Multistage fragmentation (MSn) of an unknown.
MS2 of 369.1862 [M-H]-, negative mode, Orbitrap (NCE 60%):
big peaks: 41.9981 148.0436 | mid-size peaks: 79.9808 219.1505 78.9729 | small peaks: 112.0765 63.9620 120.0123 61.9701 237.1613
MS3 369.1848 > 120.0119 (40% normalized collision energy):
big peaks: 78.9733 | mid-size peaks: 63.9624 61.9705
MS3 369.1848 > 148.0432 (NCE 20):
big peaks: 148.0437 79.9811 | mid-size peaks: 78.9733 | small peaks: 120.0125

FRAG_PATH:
C18H29N2O4S- -(C15H23NO2)-> C3H6NO2S-
C18H29N2O4S- -(C13H19NO2)-> C5H10NO2S-
Give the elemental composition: C18H30N2O4S
Name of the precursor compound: N-cyclobutylmethanesulfonyl-4-cyclopentaneamidocyclohexane-1-carboxamide
Best-matching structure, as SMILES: O=C(NC1CCC(C(=O)NS(=O)(=O)CC2CCC2)CC1)C1CCCC1
